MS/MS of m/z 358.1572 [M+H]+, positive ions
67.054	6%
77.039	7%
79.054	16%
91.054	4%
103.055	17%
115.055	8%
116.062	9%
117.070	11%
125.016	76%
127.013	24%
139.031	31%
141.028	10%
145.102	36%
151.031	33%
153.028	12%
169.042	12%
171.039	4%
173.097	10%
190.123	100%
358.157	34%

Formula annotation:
C21H24ClNO2
Annotated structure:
O=C(NC(CCO)c1ccc(Cl)cc1)C1C2C3CC4C5C3CC2C5C41
Instrument:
Bruker timsTOF Pro 2
Which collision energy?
stepped 20/40/60 eV
Collision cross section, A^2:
187.1
